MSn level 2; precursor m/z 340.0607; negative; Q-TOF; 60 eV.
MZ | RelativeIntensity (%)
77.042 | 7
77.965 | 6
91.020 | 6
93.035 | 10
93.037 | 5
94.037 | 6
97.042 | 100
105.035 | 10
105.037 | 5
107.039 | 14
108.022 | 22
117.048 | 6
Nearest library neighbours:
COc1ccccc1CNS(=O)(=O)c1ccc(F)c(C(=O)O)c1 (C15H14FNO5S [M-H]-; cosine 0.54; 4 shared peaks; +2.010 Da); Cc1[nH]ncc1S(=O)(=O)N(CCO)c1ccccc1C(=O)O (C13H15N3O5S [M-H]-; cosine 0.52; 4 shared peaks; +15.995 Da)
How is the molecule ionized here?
[M-H]-
Which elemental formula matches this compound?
C13H15N3O6S
Peak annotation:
108.022 C4H2N3O-; 105.035 C7H5O-; 97.042 C4H5N2O-; 93.035 C6H5O-; 91.020 C6H3O-
Structure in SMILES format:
COc1cc(C(=O)O)ccc1S(=O)(=O)NCCc1nc(C)no1
